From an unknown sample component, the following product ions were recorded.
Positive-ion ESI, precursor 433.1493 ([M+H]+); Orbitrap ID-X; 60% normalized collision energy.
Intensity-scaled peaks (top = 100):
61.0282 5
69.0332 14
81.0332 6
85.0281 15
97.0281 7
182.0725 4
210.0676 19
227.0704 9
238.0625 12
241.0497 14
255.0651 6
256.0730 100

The [M+H]+ assignment implies a neutral mass of 433.1493 - 1.0073 = 432.1420 Da.
Only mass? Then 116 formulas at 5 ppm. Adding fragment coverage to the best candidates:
C22H24O9 0.0 ppm, 100%
C16H17FN10O4 +0.5 ppm, 100%
C17H21N8O4P -0.7 ppm, 100%
Rather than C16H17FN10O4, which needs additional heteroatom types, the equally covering C22H24O9 is selected (0.0 ppm, RDBE 11).
With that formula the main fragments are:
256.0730 C15H12O4+, loss of C7H13O5
241.0497 C14H9O4+, loss of C8H16O5
210.0676 C14H10O2+, loss of C8H15O7
85.0281 C4H5O2+, loss of C18H20O7
69.0332 C4H5O+, loss of C18H20O8
Each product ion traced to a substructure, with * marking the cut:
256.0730 *c1cc(C)cc(O)c1C(=O)c1c(*)ccc(O)c1OC
Which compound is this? Homonataloin B, C22H24O9, SMILES COc1c(O)ccc2c1C(=O)c1c(O)cc(C)cc1C2C1OC(CO)C(O)C(O)C1O.
Predicted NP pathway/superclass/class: Polyketides / Polycyclic aromatic polyketides
Q: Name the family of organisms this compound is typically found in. Asphodelaceae
